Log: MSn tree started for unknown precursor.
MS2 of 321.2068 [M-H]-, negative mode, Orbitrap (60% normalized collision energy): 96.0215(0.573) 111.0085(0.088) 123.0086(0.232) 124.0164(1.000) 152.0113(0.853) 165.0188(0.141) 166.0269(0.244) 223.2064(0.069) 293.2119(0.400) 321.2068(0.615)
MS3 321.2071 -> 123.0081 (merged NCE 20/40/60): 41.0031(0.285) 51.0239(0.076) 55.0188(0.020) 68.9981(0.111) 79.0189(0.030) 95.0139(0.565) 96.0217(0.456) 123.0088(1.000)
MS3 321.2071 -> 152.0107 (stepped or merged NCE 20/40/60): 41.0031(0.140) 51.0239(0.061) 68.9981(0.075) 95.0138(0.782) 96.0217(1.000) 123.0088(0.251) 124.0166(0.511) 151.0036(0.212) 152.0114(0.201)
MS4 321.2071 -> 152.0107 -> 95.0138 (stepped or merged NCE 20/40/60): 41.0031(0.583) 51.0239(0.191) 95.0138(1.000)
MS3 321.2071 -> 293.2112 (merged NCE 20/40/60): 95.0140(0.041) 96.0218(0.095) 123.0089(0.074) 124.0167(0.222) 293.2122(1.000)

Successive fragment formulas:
C19H29O4- -(C13H26O)-> C6H3O3-
C19H29O4- -(C12H25)-> C7H4O4- -(C2HO2)-> C5H3O2-
C19H29O4- -(CO)-> C18H29O3-
Q: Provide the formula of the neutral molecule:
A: C19H30O4
Q: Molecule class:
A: Organooxygen compounds
Q: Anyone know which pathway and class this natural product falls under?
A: Polyketides / Aromatic polyketides
Q: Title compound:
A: Rapanone
Q: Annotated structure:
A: C1=C(O)C(=O)C(CCCCCCCCCCCCC)=C(O)C1=O
Q: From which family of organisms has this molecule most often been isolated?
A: Primulaceae
